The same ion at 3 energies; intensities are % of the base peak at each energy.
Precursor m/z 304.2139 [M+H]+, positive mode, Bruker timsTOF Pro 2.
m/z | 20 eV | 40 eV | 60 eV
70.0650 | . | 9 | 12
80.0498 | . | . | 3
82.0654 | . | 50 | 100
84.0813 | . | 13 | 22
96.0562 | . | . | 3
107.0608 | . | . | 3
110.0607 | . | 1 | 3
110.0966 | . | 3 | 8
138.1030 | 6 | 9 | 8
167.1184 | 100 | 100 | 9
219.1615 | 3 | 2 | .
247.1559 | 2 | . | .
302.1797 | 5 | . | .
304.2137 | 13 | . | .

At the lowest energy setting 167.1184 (C9H15N2O+) is the base peak; at the highest, 82.0654 (C5H8N+) is.
Fragments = 167.1184 C9H15N2O+; 84.0813 C5H10N+; 82.0654 C5H8N+; 70.0650 C4H8N+
Formula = C16H25N5O
Name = N-cyclopropyl-2-(2-{5H,6H,7H,8H,9H-[1,2,4]triazolo[4,3-a]azepin-3-yl}pyrrolidin-1-yl)acetamide
Smiles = C1CC(c2nnc3n2CCCCC3)N(CC(=O)NC2CC2)C1
